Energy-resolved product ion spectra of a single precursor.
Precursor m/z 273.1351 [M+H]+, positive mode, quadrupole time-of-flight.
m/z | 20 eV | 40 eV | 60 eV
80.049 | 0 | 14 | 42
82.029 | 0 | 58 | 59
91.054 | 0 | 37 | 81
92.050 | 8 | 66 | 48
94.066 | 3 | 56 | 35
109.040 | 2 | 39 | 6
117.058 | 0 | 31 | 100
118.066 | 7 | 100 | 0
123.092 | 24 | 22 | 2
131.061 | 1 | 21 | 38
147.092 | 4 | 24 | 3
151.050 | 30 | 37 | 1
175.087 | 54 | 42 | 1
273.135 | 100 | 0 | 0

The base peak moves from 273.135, C14H17N4O2+, at the lowest energy to 117.058, C8H7N+, at the highest.
FRAGMENTS	175.087 C10H11N2O+; 151.050 C7H7N2O2+; 147.092 C9H11N2+; 131.061 C8H7N2+; 123.092 C7H11N2+; 118.066 C8H8N+; 117.058 C8H7N+; 109.040 C5H5N2O+
FORMULA	C14H16N4O2
NAME	(4R,5S)-1-methyl-4-{[(1,2-oxazol-3-yl)methyl]amino}-5-(pyridin-3-yl)pyrrolidin-2-one
SMILES	CN1C(=O)CC(NCc2ccon2)C1c1cccnc1
